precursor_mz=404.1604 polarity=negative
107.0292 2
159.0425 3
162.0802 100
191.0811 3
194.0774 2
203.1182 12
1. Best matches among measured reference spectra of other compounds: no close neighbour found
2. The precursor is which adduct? [M-H]-
3. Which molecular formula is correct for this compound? C21H22F3N3O2
4. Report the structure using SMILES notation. O=C(c1cc(C(=O)N(Cc2ccc(C(F)(F)F)cc2)C2CC2)c[nH]1)N1CCCC1
5. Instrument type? Bruker timsTOF Pro 2
6. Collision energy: 60 eV
7. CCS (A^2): 204.9
